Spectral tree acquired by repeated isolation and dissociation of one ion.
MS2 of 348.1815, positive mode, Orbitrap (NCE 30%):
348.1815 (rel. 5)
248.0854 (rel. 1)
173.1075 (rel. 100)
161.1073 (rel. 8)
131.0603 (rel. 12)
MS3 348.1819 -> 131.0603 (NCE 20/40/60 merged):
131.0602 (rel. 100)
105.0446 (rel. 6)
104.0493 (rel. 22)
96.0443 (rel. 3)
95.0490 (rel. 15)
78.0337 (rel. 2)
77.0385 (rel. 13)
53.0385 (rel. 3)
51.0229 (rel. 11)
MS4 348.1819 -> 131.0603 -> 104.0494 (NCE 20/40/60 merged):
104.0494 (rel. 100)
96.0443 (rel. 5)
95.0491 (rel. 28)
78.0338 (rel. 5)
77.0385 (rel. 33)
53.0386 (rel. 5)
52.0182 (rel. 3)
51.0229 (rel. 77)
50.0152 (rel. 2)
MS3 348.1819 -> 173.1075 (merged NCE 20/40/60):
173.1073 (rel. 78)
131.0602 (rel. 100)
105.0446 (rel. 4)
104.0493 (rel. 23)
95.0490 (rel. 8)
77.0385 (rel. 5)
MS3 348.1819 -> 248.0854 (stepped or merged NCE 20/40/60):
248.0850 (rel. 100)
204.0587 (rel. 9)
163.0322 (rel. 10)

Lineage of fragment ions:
C20H22N5O+ -(C12H15N3O)-> C8H7N2+ -(CHN)-> C7H6N+
C20H22N5O+ -(C9H9N3O)-> C11H13N2+
Q: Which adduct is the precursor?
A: [M+H]+
Q: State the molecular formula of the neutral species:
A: C20H21N5O
Q: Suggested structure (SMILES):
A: CC(C)n1cnc2cc(CNC(=O)c3nn(C)c4ccccc34)ccc21
Q: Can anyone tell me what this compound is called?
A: 1-METHYL-N-{[1-(PROPAN-2-YL)-1H-1,3-BENZODIAZOL-5-YL]METHYL}-1H-INDAZOLE-3-CARBOXAMIDE
